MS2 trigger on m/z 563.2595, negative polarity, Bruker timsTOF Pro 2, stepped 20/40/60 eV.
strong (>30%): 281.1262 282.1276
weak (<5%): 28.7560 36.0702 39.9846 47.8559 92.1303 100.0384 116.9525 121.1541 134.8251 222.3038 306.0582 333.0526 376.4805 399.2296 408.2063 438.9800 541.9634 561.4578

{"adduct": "[2M-H]-", "neutral_mass": "282.1328", "formula": "C12H18N4O4"}
